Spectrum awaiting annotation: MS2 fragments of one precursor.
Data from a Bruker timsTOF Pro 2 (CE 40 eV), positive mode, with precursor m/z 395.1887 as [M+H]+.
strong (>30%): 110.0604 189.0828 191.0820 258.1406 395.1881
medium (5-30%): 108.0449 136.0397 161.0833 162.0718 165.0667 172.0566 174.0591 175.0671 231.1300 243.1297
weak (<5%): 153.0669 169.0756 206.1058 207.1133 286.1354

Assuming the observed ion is [M+H]+, M is 395.1887 - 1.0073 = 394.1814 Da.
Accurate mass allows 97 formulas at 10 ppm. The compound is C22H23FN4O2 (+2.3 ppm, 13 rings plus double bonds).
How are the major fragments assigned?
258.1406 C15H17FN3+, loss of C7H7NO2
243.1297 C15H16FN2+, loss of C7H8N2O2
191.0820 C10H11N2O2+, loss of C12H13FN2
189.0828 C11H10FN2+, loss of C11H14N2O2
175.0671 C10H8FN2+, loss of C12H16N2O2
172.0566 C11H7FN+, loss of C11H17N3O2
136.0397 C7H6NO2+, loss of C15H18FN3
110.0604 C6H8NO+, loss of C16H16FN3O
108.0449 C6H6NO+, loss of C16H18FN3O
Fragment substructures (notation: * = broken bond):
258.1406 *N1Cc2cnn(-c3ccc(F)cc3)c2CC(C)(C)C1
243.1297 *Cc1cnn(-c2ccc(F)cc2)c1CC(C)(C)C*
189.0828 *Cc1cnn(-c2ccc(F)cc2)c1C*
136.0397 *C(=O)c1cccc(=O)n1C
In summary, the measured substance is Cn1c(C(=O)N2Cc3cnn(-c4ccc(F)cc4)c3CC(C)(C)C2)cccc1=O, of composition C22H23FN4O2.
